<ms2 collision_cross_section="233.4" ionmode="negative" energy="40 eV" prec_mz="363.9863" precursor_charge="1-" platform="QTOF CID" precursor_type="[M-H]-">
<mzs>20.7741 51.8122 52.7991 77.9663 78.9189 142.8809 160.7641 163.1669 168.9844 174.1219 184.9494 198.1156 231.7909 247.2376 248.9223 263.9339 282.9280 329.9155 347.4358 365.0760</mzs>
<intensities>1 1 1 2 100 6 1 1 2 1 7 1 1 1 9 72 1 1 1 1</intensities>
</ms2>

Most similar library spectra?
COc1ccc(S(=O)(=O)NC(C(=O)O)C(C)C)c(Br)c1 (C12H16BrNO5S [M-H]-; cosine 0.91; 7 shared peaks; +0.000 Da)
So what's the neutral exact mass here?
364.9933
Predicted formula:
C12H16BrNO5S
Composition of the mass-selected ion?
C12H15BrNO5S-
Major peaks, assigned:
263.9339 C7H7BrNO3S-; 248.9223 C7H6BrO3S-; 78.9189 Br-
Degree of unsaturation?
5
Which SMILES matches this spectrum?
CCCC(NS(=O)(=O)c1ccc(OC)cc1Br)C(=O)O
Known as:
2-(2-bromo-4-methoxybenzenesulfonamido)pentanoic acid
